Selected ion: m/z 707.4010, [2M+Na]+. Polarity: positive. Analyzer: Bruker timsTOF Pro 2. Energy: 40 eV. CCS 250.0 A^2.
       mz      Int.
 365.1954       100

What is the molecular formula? C19H26N4O2. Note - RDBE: 9.
